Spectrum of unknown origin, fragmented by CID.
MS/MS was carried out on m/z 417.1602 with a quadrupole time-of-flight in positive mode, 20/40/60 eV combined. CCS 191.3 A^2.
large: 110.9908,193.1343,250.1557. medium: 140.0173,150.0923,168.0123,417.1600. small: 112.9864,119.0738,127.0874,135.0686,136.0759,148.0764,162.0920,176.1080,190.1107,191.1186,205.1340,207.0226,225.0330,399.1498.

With [M+H]+ as the ion type, we get M = 417.1602 - 1.0073 = 416.1529.
10 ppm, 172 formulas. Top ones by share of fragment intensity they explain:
C17H25FN4O5S -0.1 ppm, 100%
C15H19F3N8O3 -0.7 ppm, 100%
C18H29N2O5PS -1.3 ppm, 100%
C20H24N4O4S +2.6 ppm, 100%
Although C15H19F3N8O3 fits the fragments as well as C20H24N4O4S does, the formula is C20H24N4O4S (+2.6 ppm, RDBE 11).
Interpreting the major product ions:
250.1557 C13H20N3O2+, loss of C7H5NO2S
193.1343 C11H17N2O+, loss of C9H8N2O3S
168.0123 C7H6NO2S+, loss of C13H19N3O2
150.0923 C9H12NO+, loss of C11H13N3O3S
110.9908 C5H3OS+, loss of C15H22N4O3
For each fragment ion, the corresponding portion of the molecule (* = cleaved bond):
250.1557 *NCC(=O)N1CCN(c2cccc(OC)c2)CC1
193.1343 *N1CCN(c2cccc(OC)c2)CC1
168.0123 *C(=O)CNC(=O)c1cccs1
110.9908 *C(=O)c1cccs1
What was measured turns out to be COc1cccc(N2CCN(C(=O)CNC(=O)CNC(=O)c3cccs3)CC2)c1, i.e. C20H24N4O4S.
